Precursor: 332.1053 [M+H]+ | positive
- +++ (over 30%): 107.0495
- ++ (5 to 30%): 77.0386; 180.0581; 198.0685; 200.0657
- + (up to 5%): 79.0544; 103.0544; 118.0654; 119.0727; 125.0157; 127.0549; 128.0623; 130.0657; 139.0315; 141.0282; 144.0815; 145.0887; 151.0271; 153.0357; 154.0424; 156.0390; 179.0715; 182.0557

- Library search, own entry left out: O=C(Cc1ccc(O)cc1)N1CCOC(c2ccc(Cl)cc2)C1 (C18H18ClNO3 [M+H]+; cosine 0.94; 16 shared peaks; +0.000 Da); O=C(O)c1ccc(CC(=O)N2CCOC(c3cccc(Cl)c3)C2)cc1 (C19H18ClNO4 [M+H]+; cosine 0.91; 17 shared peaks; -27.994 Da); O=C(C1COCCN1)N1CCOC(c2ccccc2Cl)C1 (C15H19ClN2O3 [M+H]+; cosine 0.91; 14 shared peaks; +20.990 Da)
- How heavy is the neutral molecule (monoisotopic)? 331.0975
- Give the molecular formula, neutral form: C18H18ClNO3
- Peak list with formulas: 198.0685 C10H13ClNO+; 180.0581 C10H11ClN+; 154.0424 C8H9ClN+; 107.0495 C7H7O+; 77.0386 C6H5+
- Which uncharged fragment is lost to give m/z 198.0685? C8H6O2
- Which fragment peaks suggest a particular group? 125.0157 = chlorobenzyl, 107.0495 = hydroxybenzyl, 77.0386 = phenyl
- DBE: 10
- What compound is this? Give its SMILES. O=C(Cc1ccc(O)cc1)N1CCOC(c2cccc(Cl)c2)C1
- MS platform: Bruker timsTOF Pro 2
- Energy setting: 40 eV
- CCS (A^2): 182.1
